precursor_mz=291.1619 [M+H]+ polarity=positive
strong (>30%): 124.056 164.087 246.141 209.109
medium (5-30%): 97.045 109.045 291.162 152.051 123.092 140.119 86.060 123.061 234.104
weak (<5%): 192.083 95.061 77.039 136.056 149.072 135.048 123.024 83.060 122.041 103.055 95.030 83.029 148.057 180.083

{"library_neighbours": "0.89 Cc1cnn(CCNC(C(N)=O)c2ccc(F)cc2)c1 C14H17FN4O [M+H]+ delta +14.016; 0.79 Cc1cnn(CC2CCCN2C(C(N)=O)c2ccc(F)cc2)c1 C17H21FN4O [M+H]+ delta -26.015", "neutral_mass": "290.1543", "candidate_formulas": "C15H19FN4O (+1.2 ppm), C14H26O4S (-1.9 ppm), C12H20F2N4O2 (-2.8 ppm), C9H21F3N4O3 (-6.7 ppm); 17 CHNOPSFCl formulas within 10 ppm", "formula": "C15H19FN4O", "rdbe": "8", "name": "2-(4-fluorophenyl)-2-{[1-(4-methyl-1H-pyrazol-1-yl)propan-2-yl]amino}acetamide", "smiles": "Cc1cnn(CC(C)NC(C(N)=O)c2ccc(F)cc2)c1", "instrument": "Bruker timsTOF Pro 2", "collision_energy": "stepped 20/40/60 eV", "ccs": "165.4"}
